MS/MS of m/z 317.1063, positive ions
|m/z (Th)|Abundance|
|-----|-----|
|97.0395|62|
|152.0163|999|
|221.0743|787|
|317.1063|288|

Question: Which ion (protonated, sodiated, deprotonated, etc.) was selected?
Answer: [M+H]+
Question: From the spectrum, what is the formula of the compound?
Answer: C15H16N4O2S
Question: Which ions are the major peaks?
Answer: 221.0743 C11H13N2OS+, 152.0163 C7H6NOS+, 97.0395 C4H5N2O+
Question: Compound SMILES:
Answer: CSc1ncccc1C(=O)N1CCC(Oc2ncccn2)C1
Question: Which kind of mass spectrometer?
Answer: Orbitrap ID-X
Question: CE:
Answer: NCE 15
